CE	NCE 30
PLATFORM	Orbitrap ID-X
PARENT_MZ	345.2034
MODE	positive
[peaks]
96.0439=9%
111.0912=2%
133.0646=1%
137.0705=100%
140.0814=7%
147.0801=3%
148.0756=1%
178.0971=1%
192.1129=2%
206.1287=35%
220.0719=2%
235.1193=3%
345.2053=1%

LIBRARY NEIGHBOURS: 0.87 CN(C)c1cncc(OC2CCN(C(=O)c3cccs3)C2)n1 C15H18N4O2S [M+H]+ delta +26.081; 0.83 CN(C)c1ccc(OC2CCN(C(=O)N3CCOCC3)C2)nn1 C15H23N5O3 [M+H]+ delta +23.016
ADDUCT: [M+H]+
NEUTRAL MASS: 344.1961
FORMULA: C17H24N6O2
SMILES: C(=O)(c1c(C)nn(C)c1C)N1CCC(Oc2ccc(N(C)C)nn2)C1
